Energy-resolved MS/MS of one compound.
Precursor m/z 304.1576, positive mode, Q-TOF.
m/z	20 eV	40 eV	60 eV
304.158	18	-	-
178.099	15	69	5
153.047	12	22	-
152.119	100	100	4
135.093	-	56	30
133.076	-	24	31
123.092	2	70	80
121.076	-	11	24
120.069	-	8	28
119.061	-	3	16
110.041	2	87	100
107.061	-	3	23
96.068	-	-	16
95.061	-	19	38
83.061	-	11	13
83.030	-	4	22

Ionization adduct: [M+H]+
Top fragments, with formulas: 178.099 C9H12N3O+; 153.047 C7H6FN2O+; 133.076 C8H9N2+; 121.076 C7H9N2+; 119.061 C7H7N2+; 110.041 C6H5FN+; 107.061 C6H7N2+; 95.061 C5H7N2+
Proposed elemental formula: C15H18FN5O
Structure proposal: Cn1ccnc1C1CCN(C(=O)NCc2ccc(F)cn2)C1
